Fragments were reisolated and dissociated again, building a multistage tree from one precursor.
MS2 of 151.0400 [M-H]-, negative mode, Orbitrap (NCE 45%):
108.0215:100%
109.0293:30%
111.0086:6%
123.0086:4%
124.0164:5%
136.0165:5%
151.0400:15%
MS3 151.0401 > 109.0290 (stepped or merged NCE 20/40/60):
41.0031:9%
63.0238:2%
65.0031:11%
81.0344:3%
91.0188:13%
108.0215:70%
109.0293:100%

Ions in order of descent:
C8H7O3- -(C2H2O)-> C6H5O2-
Question: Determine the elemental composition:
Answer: C8H8O3
Question: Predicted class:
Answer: Carbonyl compounds
Question: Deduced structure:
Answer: CC(=O)c1ccc(O)c(O)c1
Question: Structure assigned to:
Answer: 3',4'-Dihydroxyacetophenone
Question: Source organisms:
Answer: Picea obovata, Picea glauca
